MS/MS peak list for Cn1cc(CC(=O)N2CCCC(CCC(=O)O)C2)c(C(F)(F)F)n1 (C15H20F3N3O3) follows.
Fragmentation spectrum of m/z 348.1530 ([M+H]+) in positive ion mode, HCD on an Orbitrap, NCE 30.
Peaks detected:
dominant (>30%): 140.1071 [C8H14NO+] 328.1466 [C15H20F2N3O3+]
intermediate (5-30%): 308.1404 [C15H19FN3O3+] 97.0649 [C6H9O+] 280.1457 [C14H19FN3O2+] 288.1344 [C15H18N3O3+] 95.0856 [C7H11+] 141.0911 [C8H13O2+] 123.0805 [C8H11O+]
minor (<5%): 96.0809 [C6H10N+] 168.0569 [C7H7FN3O+] 81.0700 [C6H9+] 244.1445 [C14H18N3O+] 260.1395 [C14H18N3O2+] 149.0346 158.1178 [C8H16NO2+]
